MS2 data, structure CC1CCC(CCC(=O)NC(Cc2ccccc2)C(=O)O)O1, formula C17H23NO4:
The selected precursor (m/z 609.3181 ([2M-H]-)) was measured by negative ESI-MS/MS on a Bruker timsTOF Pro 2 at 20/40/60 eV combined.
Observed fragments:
minor (0-5%): m/z 147.046 [C9H7O2-],168.103 [C9H14NO2-]
moderate (5-30%): m/z 164.072 [C9H10NO2-]
major (30-100%): m/z 304.155 [C17H22NO4-]
